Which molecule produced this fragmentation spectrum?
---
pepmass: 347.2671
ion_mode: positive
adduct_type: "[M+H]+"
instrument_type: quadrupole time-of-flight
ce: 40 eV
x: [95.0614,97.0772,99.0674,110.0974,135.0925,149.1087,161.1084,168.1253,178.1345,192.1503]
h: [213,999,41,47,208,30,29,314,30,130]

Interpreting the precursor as [M+H]+ gives M = 347.2671 - 1.0073, i.e. 346.2598 Da.
For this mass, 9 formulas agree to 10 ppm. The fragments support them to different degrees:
C17H30N8 +1.4 ppm, 100%
C14H31FN8O -1.9 ppm, 79%
C21H34N2O2 -6.4 ppm, 75%
C14H34N8S -8.3 ppm, 79%
The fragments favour C17H30N8 (+1.4 ppm; RDBE 7).
MS2 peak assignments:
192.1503 C11H18N3+, loss of C6H13N5
168.1253 C7H14N5+, loss of C10H17N3
135.0925 C8H11N2+, loss of C9H20N6
110.0974 C7H12N+, loss of C10H19N7
99.0674 C3H7N4+, loss of C14H24N4
97.0772 C5H9N2+, loss of C12H22N6
95.0614 C5H7N2+, loss of C12H24N6
Substructure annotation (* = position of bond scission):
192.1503 *CC1CCCN(C)C1c1cnn(C)c1
168.1253 *CN(C)Cc1nnnn1CCC
110.0974 *CC1CCCN(C)C1*
97.0772 *C(*)c1cnn(C)c1
The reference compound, CCCn1nnnc1CN(C)CC1CCCN(C)C1c1cnn(C)c1, has the formula C17H30N8.
